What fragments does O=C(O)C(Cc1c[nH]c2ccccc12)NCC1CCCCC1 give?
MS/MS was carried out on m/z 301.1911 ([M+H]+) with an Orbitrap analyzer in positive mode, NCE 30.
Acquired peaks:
abundant: 88.0391 [C3H6NO2+]; 119.0490; 132.0806 [C9H10N+]; 146.0598; 170.1175 [C9H16NO2+]; 188.0705 [C11H10NO2+]. less abundant: 188.1068.
